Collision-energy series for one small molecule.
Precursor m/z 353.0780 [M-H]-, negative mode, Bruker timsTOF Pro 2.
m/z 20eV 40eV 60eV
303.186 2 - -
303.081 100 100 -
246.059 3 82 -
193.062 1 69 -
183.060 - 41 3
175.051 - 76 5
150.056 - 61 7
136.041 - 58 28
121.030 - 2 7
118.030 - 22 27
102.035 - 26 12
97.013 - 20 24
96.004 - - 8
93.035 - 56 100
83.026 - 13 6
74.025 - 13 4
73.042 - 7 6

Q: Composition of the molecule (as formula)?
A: C16H16F2N2O3S
Q: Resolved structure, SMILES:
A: O=C(CNC(=O)c1ccccc1OC(F)F)NCCc1cccs1
